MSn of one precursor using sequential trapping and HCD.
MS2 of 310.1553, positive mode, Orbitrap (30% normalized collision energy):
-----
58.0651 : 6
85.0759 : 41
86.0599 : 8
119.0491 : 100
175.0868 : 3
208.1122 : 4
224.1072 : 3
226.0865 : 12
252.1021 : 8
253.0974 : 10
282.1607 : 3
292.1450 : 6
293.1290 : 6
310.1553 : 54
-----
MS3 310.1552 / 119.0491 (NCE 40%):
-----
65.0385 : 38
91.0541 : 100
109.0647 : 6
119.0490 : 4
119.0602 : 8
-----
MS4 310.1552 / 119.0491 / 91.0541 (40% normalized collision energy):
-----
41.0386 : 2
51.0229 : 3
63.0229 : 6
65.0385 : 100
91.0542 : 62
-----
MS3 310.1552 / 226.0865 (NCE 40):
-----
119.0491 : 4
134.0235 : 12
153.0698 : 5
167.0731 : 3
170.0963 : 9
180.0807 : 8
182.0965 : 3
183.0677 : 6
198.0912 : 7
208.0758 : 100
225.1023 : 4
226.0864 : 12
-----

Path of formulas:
C18H20N3O2+, minus C4H8N2 gives C14H12NO2+
adduct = [M+H]+
formula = C18H19N3O2
smiles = c1cc(C)ccc1-c1cc(N2CCN(C)CC2)c(C#N)c(=O)o1
